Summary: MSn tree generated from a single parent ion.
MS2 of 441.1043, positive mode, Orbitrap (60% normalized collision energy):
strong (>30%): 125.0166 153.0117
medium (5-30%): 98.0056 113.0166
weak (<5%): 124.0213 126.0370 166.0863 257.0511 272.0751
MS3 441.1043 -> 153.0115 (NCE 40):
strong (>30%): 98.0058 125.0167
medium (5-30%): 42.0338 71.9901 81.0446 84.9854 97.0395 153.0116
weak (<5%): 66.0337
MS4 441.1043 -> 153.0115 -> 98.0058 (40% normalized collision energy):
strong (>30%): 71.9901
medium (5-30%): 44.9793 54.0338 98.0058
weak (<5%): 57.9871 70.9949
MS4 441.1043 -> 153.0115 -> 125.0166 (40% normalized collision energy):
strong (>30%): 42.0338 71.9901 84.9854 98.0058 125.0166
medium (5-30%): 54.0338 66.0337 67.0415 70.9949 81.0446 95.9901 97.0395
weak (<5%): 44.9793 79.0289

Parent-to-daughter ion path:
C21H21N4O3S2+ -(C15H16N2O2S)-> C6H5N2OS+ -(C2HNO)-> C4H4NS+
C21H21N4O3S2+ -(C15H16N2O2S)-> C6H5N2OS+ -(CO)-> C5H5N2S+
{"adduct": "[M+H]+", "formula": "C21H20N4O3S2", "smiles": "COc1cccc(C2CC(c3cccs3)=NN2C(=O)CSc2ncccn2)c1OC"}
